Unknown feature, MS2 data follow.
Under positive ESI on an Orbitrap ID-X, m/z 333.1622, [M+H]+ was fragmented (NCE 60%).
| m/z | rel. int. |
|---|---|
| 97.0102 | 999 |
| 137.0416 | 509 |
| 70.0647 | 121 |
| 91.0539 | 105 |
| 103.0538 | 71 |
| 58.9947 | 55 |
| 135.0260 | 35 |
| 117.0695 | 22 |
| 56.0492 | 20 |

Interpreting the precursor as [M+H]+ gives M = 333.1622 - 1.0073, i.e. 332.1549 Da.
Mass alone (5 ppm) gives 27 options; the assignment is C18H24N2O2S, error -2.8 ppm, RDBE 8.
The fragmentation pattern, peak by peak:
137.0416 C8H9S+, loss of C10H16N2O2
135.0260 C8H7S+, loss of C10H18N2O2
103.0538 C8H7+, loss of C10H18N2O2S
97.0102 C5H5S+, loss of C13H20N2O2
91.0539 C7H7+, loss of C11H18N2O2S; benzyl/tropylium
70.0647 C4H8N+, loss of C14H17NO2S
Assign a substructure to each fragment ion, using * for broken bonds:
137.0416 *CC(*)(C)Cc1ccsc1
135.0260 *CC(*)(C)Cc1ccsc1
103.0538 *CCc1ccccc1
97.0102 *Cc1ccsc1
Annotation: CC(O)(CNC(=O)NCCCc1ccccc1)Cc1ccsc1, C18H24N2O2S
